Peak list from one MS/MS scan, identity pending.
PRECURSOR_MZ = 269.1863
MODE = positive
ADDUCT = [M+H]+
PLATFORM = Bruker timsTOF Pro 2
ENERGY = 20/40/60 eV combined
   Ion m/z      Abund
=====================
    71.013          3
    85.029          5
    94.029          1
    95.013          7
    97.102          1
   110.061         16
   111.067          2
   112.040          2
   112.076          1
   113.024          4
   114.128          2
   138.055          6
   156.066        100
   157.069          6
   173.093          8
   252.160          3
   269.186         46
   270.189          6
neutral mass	268.1787
fragments	173.093 C7H13N2O3+, 156.066 C7H10NO3+, 110.061 C6H8NO+
formula	C14H24N2O3
smiles	O=C(NCCNC1CCCCCC1)C1CC1C(=O)O
name	rac-(1R,2R)-2-{[2-(cycloheptylamino)ethyl]carbamoyl}cyclopropane-1-carboxylic acid
